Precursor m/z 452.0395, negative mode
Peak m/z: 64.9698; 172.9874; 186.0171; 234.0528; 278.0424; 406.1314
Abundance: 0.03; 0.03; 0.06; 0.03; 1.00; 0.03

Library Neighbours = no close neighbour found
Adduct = [M-H]-
Formula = C18H13F6NO4S
Fragments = 186.0171 C8H3F3NO-
Rdbe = 10
Class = Benzenoids > Benzene and substituted derivatives > Diphenylethers
Smiles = FC(F)(F)c1cccc(Oc2cccc(OS(=O)(=O)CCCC(F)(F)F)c2)c1C#N
Name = BAY 59-3074
Instrument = Orbitrap ID-X
Collision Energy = NCE 30
